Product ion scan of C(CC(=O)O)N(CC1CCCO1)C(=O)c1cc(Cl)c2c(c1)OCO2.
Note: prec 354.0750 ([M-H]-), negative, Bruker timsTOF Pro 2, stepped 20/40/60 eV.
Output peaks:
<5%	197.045
5-30%	89.002 124.979 154.991 354.075
>30%	282.054
Collision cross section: 192.9
